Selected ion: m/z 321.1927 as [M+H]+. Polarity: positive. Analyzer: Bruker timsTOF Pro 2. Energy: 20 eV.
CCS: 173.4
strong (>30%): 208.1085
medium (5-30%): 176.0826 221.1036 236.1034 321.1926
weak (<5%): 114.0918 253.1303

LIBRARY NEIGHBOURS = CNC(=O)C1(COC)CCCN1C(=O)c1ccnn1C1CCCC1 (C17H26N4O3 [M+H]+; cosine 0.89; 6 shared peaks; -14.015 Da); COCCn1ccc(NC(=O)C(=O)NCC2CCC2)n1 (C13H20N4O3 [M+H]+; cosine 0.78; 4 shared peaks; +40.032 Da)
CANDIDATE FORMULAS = C16H24N4O3 (+1.8 ppm), C11H24F4N4O2 (+5.9 ppm), C11H22F2N8O (-9.5 ppm); 18 CHNOPSFCl formulas within 10 ppm
FORMULA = C16H24N4O3
FRAGMENTS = 236.1034 C11H14N3O3+, 221.1036 C10H13N4O2+, 208.1085 C10H14N3O2+
SMILES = C(OC)C1(C(N)=O)CCCN1C(=O)c1ccnn1C1CCCC1
